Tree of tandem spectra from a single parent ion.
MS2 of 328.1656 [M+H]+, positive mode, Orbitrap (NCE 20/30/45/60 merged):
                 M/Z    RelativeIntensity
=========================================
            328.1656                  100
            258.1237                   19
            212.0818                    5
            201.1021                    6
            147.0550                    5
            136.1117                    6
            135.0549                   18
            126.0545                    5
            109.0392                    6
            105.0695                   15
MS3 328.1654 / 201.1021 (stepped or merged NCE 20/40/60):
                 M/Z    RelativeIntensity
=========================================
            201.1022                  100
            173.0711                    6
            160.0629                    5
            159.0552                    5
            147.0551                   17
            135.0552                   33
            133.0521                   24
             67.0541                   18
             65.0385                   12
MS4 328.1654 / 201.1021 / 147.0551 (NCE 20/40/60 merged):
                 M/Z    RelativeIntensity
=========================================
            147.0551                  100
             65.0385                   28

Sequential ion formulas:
C18H22N3O3+, minus C6H9NO2 gives C12H13N2O+, minus C4H6 gives C8H7N2O+
{"formula": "C18H21N3O3", "smiles": "CN1CC2(CC3CCC(C2)N3c2nc3ccccc3o2)OCC1=O"}
